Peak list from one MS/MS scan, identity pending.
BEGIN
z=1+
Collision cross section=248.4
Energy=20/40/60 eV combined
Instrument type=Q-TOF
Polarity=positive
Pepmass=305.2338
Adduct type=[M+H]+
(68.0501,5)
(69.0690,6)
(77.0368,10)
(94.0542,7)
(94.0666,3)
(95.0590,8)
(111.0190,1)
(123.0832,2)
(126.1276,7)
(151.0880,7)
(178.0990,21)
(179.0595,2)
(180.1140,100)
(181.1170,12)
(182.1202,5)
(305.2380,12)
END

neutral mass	304.2263
formula	C17H28N4O
rdbe	6
smiles	c1nc(N2CCOCC2)ncc1CNC1CCCCCCC1
